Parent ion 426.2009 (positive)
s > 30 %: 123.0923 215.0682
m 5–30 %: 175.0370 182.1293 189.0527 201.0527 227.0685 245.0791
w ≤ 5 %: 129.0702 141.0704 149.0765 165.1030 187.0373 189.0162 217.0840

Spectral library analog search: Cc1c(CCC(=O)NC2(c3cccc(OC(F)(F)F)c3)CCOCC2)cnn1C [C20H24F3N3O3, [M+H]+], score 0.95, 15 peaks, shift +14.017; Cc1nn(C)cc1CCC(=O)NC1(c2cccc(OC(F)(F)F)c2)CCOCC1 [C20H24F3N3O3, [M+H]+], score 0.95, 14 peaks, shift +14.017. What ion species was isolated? [M+H]+. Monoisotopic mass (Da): 425.1926. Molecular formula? C21H26F3N3O3. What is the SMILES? Cc1n[nH]c(C)c1C(C)CC(=O)NC1(c2cccc(OC(F)(F)F)c2)CCOCC1. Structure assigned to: 3-(3,5-dimethyl-1H-pyrazol-4-yl)-N-{4-[3-(trifluoromethoxy)phenyl]oxan-4-yl}butanamide. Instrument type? Bruker timsTOF Pro 2. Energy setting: 40 eV. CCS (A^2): 191.3.
